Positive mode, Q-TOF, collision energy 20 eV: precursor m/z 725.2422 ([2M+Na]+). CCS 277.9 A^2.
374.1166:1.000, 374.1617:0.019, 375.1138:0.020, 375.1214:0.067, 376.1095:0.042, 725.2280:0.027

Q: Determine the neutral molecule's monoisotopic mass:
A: 351.1262
Q: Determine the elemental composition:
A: C16H19ClFN5O
Q: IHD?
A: 9
